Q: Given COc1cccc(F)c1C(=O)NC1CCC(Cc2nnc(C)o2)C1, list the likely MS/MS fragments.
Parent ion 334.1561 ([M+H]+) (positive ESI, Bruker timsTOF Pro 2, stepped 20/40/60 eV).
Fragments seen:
95.0296:4[C6H4F+] 97.0455:3[C6H6F+] 110.0166:13 138.0118:14 153.0355:100[C8H6FO2+] 165.1028:10 209.0729:3 334.1568:26[C17H21FN3O3+]
Collision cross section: 171.1
